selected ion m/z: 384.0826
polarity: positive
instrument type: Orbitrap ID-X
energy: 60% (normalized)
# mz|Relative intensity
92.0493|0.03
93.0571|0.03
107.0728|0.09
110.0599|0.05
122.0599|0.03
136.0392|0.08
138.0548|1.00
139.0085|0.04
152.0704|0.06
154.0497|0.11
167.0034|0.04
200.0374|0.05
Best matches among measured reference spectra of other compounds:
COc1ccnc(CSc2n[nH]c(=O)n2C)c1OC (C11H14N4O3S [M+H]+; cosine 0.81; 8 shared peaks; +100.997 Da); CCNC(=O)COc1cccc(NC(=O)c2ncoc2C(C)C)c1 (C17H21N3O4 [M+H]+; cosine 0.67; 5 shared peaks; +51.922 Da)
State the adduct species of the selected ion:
[M+H]+
Computed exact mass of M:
383.0751
Suggest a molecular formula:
C16H15F2N3O4S
What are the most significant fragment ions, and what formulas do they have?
200.0374 C8H10NO3S+, 167.0034 C7H5NO2S+, 152.0704 C8H10NO2+, 139.0085 C6H5NOS+, 138.0548 C7H8NO2+, 136.0392 C7H6NO2+, 110.0599 C6H8NO+, 107.0728 C7H9N+
How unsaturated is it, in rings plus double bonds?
10
Substance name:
pantoprazole
Output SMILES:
c1([S+]([O-])Cc2nccc(OC)c2OC)nc2ccc(OC(F)F)cc2[nH]1
